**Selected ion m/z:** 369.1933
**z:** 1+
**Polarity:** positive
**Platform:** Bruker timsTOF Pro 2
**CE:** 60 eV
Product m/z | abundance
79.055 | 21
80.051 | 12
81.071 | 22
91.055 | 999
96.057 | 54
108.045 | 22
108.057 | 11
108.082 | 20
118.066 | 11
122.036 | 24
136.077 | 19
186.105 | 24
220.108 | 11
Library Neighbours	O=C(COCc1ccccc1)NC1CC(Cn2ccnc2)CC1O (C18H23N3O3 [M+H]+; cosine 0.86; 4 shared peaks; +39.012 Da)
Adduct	[M+H]+
Candidate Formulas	C11H26FN8O3P (+2.9 ppm), C20H24N4O3 (+3.2 ppm), C17H28ClF3N2O (+4.9 ppm), C14H25N8O2P (+6.0 ppm), C14H29ClN4O5 (+9.2 ppm); 57 CHNOPSFCl formulas within 10 ppm
Formula	C20H24N4O3
Rdbe	11
Name	2-(3-{6-benzyl-6-azaspiro[3.4]octane-8-amido}-1H-pyrazol-1-yl)acetic acid
Smiles	c1(NC(=O)C2CN(Cc3ccccc3)CC23CCC3)ccn(CC(=O)O)n1
